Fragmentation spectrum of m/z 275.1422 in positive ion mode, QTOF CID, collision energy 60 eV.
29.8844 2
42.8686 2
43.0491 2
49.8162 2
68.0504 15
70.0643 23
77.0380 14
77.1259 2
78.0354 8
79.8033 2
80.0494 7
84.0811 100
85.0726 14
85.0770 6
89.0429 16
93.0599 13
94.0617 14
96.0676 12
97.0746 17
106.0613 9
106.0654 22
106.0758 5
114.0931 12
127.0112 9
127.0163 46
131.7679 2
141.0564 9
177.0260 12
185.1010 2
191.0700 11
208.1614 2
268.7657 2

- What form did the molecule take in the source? [M+H-CH3OH]+
- Formula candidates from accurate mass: C16H23ClN4 (0.0 ppm), C13H26N2O4S (-0.6 ppm), C16H25F3S (-5.8 ppm); 24 CHNOPSFCl formulas within 10 ppm
- Formula: C13H26N2O4S
- MS2 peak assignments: 106.0654 C7H8N+, 97.0746 C5H9N2+, 84.0811 C5H10N+, 70.0643 C4H8N+, 68.0504 C4H6N+
- Any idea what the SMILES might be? COCCS(=O)(=O)N1CCN(C2CCOCC2)CC1C
- So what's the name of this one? (2R)-1-(2-methoxyethanesulfonyl)-2-methyl-4-(oxan-4-yl)piperazine
